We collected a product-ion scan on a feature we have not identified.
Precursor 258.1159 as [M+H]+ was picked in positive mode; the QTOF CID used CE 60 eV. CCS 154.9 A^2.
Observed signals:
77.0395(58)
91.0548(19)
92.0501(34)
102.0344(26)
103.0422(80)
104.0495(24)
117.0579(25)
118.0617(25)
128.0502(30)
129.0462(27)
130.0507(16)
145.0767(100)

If [M+H]+ is correct, the neutral compound is 258.1159 - 1.0073 = 257.1086 Da.
Q: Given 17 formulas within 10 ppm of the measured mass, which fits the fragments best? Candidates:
C10H13F2N5O -0.8 ppm, 95%
C13H12FN5 +3.7 ppm, 95%
C10H16FN5S -9.4 ppm, 82%
Parsimony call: C13H12FN5 (+3.7 ppm, RDBE 10) beats C10H13F2N5O, which covers the fragments equally but needs more heteroatom kinds.
Major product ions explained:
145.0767 C9H9N2+, loss of C4H4FN3
129.0462 C8H5N2+, loss of C5H8FN3
128.0502 C9H6N+, loss of C4H7FN4
102.0344 C7H4N+, loss of C6H9FN4
77.0395 C6H5+, loss of C7H8FN5; phenyl
Identified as Cn1c(CNc2ncc(F)cn2)nc2ccccc21 (molecular formula C13H12FN5).
